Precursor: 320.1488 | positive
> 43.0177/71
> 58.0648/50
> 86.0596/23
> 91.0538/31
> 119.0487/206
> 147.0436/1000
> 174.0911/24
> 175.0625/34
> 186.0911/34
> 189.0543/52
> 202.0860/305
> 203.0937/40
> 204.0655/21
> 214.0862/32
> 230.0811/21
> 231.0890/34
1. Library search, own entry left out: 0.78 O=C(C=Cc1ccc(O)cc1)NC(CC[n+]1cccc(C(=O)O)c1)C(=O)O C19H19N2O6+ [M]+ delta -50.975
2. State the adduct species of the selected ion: [M+H]+
3. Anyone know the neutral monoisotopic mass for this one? 319.1420
4. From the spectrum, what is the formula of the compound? C17H21NO5
5. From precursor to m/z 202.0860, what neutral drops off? C5H10O3
6. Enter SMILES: CCOCCCN1C(=O)C(O)=C(C(C)=O)C1c1ccc(O)cc1
7. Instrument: Orbitrap ID-X
8. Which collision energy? 60% (normalized)
